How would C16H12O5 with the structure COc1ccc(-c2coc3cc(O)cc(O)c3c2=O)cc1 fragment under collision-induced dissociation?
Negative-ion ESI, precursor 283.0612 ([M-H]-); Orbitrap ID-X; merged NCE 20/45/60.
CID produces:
132.021 11 C8H4O2-
167.050 2
195.044 5
211.039 16
212.047 2
223.039 5 C14H7O3-
224.047 3 C14H8O3-
226.026 2
239.034 19 C14H7O4-
240.042 5 C14H8O4-
267.029 17 C15H7O5-
268.037 60 C15H8O5-
283.060 100 C16H11O5-
